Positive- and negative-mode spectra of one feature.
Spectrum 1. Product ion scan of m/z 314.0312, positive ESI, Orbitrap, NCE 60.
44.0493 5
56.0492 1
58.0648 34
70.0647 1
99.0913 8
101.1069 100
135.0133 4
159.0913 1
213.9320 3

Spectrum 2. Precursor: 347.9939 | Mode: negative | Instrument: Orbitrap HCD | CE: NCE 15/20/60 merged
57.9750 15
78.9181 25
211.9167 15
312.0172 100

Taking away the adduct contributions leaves 313.0239 from 314.0312 as [M+H]+, 313.0245 from 347.9939 as [M+Cl]-.
{"formula": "C12H16BrN3S", "fragments": "from the [M+H]+ precursor, 135.0133 C7H5NS+, 101.1069 C5H13N2+, 99.0913 C5H11N2+, 58.0648 C3H8N+, 44.0493 C2H6N+", "smiles": "CN1CCN(C(=S)Nc2ccc(Br)cc2)CC1", "name": "N-(4-bromophenyl)-4-methylpiperazine-1-carbothioamide"}
